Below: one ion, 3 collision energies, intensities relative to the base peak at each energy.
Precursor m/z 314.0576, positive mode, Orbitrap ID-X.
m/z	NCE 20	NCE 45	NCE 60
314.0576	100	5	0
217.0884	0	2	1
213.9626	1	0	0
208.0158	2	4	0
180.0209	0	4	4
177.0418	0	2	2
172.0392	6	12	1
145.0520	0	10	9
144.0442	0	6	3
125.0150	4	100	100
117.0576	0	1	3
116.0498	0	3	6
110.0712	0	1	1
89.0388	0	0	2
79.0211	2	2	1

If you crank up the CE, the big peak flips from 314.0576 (C17H13ClNO3+) to 125.0150 (C7H6Cl+).
Which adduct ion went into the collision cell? [M+H]+. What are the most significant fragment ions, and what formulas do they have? 172.0392 C10H6NO2+, 125.0150 C7H6Cl+. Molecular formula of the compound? C17H12ClNO3. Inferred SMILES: O=C(OCc1ccc(Cl)cc1)c1cc(=O)[nH]c2ccccc12.
